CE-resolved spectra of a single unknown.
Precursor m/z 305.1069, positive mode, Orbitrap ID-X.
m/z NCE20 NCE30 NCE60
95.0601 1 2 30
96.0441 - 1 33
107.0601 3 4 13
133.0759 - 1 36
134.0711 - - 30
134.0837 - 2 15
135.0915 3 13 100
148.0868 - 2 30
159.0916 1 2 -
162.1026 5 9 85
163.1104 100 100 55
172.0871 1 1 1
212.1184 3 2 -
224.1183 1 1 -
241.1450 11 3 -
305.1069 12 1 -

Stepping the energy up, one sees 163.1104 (C9H13N3+) lose its lead to 135.0915 (C8H11N2+).
- Ionization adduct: [M+H]+
- Annotated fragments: 163.1104 C9H13N3+, 162.1026 C9H12N3+, 148.0868 C8H10N3+, 135.0915 C8H11N2+, 134.0837 C8H10N2+, 134.0711 C7H8N3+, 133.0759 C8H9N2+, 107.0601 C6H7N2+
- Elemental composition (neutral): C14H16N4O2S
- SMILES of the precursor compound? Cn1cc(C2=CCCN(S(=O)(=O)c3ccccn3)C2)cn1
